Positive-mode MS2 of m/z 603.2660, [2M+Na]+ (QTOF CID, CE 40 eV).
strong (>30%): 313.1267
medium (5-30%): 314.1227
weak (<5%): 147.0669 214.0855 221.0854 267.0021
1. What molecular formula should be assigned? C14H18N4O3
2. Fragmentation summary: 313.1267 C14H18N4NaO3+
3. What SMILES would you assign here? Cc1ccc(C(=O)N2CCCC(O)(Cn3ccnn3)C2)o1
4. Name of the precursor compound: 1-(5-methylfuran-2-carbonyl)-3-[(1H-1,2,3-triazol-1-yl)methyl]piperidin-3-ol
